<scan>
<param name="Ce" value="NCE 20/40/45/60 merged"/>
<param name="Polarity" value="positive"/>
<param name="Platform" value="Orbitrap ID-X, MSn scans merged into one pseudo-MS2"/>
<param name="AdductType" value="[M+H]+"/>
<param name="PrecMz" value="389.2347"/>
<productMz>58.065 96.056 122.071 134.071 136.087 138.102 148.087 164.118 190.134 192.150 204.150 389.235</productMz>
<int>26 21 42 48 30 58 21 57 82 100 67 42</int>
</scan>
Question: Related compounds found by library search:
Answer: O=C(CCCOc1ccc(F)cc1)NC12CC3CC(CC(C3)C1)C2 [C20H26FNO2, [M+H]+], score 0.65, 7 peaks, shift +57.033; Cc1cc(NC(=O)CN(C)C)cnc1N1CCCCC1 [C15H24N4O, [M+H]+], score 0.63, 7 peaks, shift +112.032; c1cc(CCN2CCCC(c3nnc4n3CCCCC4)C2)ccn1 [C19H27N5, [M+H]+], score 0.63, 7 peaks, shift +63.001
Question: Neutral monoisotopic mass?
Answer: 388.2275
Question: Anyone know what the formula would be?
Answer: C21H29FN4O2
Question: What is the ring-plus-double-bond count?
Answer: 9
Question: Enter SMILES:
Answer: OC(COc1ccccc1F)CN1CCCC(c2nnc3n2CCCCC3)C1
